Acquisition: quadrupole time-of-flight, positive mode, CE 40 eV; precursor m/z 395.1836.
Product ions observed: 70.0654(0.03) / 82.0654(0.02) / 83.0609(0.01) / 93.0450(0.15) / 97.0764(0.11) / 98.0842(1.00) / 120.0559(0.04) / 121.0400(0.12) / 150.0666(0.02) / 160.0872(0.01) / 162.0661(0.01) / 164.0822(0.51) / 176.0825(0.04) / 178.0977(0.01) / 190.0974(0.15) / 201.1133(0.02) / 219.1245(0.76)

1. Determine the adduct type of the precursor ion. [M+H]+
2. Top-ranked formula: C20H22N6O3
3. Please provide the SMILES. COc1ccc(-c2noc(CN3CCN(C(=O)c4cnc(C)cn4)CC3)n2)cc1
